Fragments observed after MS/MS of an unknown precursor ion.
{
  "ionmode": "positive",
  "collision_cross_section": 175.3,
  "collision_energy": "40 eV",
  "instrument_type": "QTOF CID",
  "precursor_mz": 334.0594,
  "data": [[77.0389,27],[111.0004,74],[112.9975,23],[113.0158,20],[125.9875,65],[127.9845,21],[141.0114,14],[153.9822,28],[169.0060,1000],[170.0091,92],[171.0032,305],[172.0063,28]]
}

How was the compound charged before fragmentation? [M+H]+
Exact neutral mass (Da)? 333.0516
What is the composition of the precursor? C15H13ClN3O4+
Base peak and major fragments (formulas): 169.0060 C8H6ClO2+; 111.0004 C6H4Cl+
Give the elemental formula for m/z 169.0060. C8H6ClO2+
Fragment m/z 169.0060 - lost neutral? C7H7N3O2
Diagnostic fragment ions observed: 77.0389 = phenyl
Molecular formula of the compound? C15H12ClN3O4
Notes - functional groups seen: amide, methoxy, benzene ring, furan, aryl chloride
Tentative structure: COc1cc(Cl)ccc1C(=O)NCc1noc(-c2ccco2)n1
